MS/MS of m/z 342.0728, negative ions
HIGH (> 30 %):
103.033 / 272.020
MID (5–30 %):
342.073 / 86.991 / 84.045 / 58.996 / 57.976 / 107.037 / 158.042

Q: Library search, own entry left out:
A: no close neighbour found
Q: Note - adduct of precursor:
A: [M-H]-
Q: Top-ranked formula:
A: C14H15F2N3O3S
Q: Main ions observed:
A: 272.020 C11H8F2NO3S-; 103.033 C3H7N2S-; 86.991 C3H3OS-
Q: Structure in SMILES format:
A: O(c1ccc(NC(=O)CC2SC(=NC)N(C)C2=O)cc1)C(F)F
Q: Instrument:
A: Orbitrap ID-X, MSn scans merged into one pseudo-MS2
Q: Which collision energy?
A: merged NCE 15/20/40/60
